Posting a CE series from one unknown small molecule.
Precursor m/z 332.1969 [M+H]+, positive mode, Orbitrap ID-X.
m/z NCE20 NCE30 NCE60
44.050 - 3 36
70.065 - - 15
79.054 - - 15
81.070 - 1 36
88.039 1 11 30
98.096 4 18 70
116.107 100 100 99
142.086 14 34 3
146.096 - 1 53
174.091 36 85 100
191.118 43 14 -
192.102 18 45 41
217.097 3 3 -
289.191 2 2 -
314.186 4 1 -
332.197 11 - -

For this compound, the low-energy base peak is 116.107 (C6H14NO+) and the high-energy base peak is 174.091 (C11H12NO+).
FRAGMENTS	191.118 C11H15N2O+; 174.091 C11H12NO+; 146.096 C10H12N+; 142.086 C7H12NO2+; 116.107 C6H14NO+; 98.096 C6H12N+; 81.070 C6H9+; 79.054 C6H7+
FORMULA	C18H25N3O3
SMILES	N1(c2cccc(CNC(=O)N3CCCC(CO)C3)c2)CCCC1=O
